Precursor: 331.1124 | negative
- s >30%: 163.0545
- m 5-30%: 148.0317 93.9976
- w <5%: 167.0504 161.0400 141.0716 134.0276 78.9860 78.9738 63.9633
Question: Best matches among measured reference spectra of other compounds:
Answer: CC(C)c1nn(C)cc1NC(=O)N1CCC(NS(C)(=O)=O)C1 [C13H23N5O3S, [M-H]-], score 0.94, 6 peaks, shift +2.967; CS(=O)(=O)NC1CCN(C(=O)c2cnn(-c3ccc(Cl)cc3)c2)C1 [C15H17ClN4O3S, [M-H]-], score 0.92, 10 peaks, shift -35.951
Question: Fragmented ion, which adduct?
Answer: [M-H]-
Question: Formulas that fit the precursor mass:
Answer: C17H20N2O3S (+0.6 ppm), C18H13FN6 (+3.3 ppm), C11H21N6O2PS (+3.7 ppm), C9H21FN4O6S (+9.3 ppm); 72 CHNOPSFCl formulas within 10 ppm
Question: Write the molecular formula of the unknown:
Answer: C17H20N2O3S
Question: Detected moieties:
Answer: amide, sulfonamide, benzene ring, pyrrolidine
Question: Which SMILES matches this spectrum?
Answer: CS(=O)(=O)NC1CCN(C(=O)Cc2cccc3ccccc23)C1
Question: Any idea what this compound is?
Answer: N-{1-[2-(naphthalen-1-yl)acetyl]pyrrolidin-3-yl}methanesulfonamide
Question: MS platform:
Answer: Bruker timsTOF Pro 2
Question: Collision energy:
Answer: 40 eV
Question: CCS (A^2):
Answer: 182.3
